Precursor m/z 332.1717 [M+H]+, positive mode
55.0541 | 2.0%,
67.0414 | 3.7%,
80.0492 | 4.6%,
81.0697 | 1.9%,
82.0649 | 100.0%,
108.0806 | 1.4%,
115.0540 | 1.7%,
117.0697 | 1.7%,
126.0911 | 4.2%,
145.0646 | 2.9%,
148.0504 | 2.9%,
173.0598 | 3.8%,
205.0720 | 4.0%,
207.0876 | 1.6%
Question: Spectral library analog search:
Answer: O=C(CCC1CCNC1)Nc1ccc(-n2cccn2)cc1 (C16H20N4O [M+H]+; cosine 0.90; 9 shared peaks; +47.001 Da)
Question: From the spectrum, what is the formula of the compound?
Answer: C16H21N5O3
Question: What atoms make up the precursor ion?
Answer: C16H22N5O3+
Question: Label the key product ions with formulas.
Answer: 205.0720 C9H9N4O2+; 126.0911 C7H12NO+; 82.0649 C5H8N+; 80.0492 C5H6N+; 67.0414 C4H5N+
Question: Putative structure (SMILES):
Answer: Cn1c(=O)c2cc(NC(=O)CCC3CCNC3)cnc2n(C)c1=O
Question: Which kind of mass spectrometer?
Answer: Orbitrap ID-X
Question: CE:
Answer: 60% (normalized)
